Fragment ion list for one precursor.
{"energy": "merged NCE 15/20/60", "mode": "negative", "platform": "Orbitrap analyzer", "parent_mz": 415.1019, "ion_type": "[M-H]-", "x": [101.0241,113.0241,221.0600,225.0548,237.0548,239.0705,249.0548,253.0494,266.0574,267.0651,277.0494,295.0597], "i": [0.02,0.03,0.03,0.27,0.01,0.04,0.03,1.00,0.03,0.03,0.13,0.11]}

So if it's [M-H]-, the molecule itself is 415.1019 + 1.0073 = 416.1092 Da.
Neutral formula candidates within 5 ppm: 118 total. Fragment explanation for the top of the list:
C14H17FN6O8 0.0 ppm, 100%
C20H23F3O2S2 0.0 ppm, 99%
C11H25F4N4O2PS2 -0.2 ppm, 100%
C22H21FO5S -0.5 ppm, 100%
C21H20O9 -3.7 ppm, 100%
Coverage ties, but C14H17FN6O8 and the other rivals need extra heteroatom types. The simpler C21H20O9 is right (-3.7 ppm; RDBE 12).
Diagnostic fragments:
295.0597 C17H11O5-, loss of C4H8O4
277.0494 C17H9O4-, loss of C4H10O5
267.0651 C16H11O4-, loss of C5H8O5
253.0494 C15H9O4-, loss of an anhydrohexose (C6H10O5)
249.0548 C16H9O3-, loss of C5H10O6
239.0705 C15H11O3-, loss of C6H8O6
225.0548 C14H9O3-, loss of C7H10O6
Answer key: Chrysophanein (C21H20O9); SMILES Cc1cc(OC2OC(CO)C(O)C(O)C2O)c2c(c1)C(=O)c1cccc(O)c1C2=O
Assigned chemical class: Anthraquinones
